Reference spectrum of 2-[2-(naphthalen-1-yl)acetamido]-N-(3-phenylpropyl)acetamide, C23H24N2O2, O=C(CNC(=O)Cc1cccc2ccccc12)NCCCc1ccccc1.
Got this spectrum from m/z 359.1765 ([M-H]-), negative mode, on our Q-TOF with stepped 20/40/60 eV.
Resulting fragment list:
217.0980 100
141.0703 39
191.1185 19
359.1782 16
